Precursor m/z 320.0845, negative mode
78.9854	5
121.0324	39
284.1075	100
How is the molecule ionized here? [M+Cl]-. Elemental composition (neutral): C12H19N3O3S. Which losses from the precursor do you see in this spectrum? ClH (hydrogen chloride) to 284.1075. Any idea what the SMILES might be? CC(C)S(=O)(=O)CC(=O)Nc1c2c(nn1C)CCC2. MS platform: Orbitrap ID-X. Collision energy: NCE 20%.
